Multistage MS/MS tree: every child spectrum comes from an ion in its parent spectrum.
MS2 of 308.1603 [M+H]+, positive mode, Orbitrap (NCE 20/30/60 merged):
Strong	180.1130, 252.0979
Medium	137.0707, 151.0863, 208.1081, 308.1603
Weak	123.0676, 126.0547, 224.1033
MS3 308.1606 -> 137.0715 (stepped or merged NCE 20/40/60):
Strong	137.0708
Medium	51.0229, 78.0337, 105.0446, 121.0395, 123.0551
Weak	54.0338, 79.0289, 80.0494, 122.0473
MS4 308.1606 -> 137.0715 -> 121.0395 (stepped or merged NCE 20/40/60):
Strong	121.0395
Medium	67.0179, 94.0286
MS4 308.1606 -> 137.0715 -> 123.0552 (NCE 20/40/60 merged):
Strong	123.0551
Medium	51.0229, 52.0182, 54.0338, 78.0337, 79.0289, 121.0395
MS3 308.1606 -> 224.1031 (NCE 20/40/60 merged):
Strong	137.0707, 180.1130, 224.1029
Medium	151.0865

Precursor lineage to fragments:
C15H22N3O4+ -(C8H13NO3)-> C7H9N2O+ -(CH4)-> C6H5N2O+
C15H22N3O4+ -(C8H13NO3)-> C7H9N2O+ -(CH2)-> C6H7N2O+
C15H22N3O4+ -(C5H8O)-> C10H14N3O3+
Formula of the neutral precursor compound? C15H21N3O4. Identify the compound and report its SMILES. COc1cc(N2CCN(C(=O)OC(C)(C)C)CC2=O)ccn1.
